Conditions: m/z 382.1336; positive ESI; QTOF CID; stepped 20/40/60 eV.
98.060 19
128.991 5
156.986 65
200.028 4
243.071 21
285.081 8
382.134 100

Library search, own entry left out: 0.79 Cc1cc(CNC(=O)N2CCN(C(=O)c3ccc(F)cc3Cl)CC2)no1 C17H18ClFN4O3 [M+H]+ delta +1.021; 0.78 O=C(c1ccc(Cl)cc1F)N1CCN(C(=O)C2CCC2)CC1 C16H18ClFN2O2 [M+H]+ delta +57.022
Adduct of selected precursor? [M+H]+
Possible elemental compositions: C18H21ClFN3O3 (+2.0 ppm), C26H20ClN (-5.5 ppm), C11H15F4N9O2 (-5.7 ppm), C22H15N5O2 (+9.8 ppm); 118 CHNOPSFCl formulas within 10 ppm
Formula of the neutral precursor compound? C18H21ClFN3O3
Label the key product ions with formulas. 285.081 C13H15ClFN2O2+, 243.071 C11H13ClFN2O+, 200.028 C9H8ClFNO+, 156.986 C7H3ClFO+, 128.991 C6H3ClF+, 98.060 C5H8NO+
Report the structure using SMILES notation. O=C1CCCC(CC(=O)N2CCN(C(=O)c3ccc(Cl)cc3F)CC2)N1
